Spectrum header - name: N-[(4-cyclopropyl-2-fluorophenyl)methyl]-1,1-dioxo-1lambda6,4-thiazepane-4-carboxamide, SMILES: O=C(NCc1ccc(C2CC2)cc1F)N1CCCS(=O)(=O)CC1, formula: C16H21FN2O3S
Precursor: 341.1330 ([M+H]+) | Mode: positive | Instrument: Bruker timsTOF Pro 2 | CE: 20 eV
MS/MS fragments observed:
{121.0310 3 "C4H9O2S+", 149.0766 100 "C10H10F+", 150.0585 83 "C5H12NO2S+", 176.0363 2 "C6H10NO3S+", 176.0417 3, 205.0647 2}
Ion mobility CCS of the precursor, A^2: 179.0
